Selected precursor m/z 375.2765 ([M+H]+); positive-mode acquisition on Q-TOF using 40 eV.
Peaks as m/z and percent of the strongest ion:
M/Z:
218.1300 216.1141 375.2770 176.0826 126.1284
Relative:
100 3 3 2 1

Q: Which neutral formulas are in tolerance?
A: C20H39ClN2O2 (-2.1 ppm), C21H34N4O2 (+2.8 ppm), C11H32F2N10O2 (+3.9 ppm), C16H32F2N8 (-6.9 ppm), C18H35F5N2 (-7.5 ppm); 18 CHNOPSFCl formulas within 10 ppm
Q: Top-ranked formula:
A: C21H34N4O2
Q: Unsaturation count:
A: 7
Q: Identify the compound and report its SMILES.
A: CCCC1(COC)CCCN1C(=O)NCc1cc(C)nc(N2CCCC2)c1
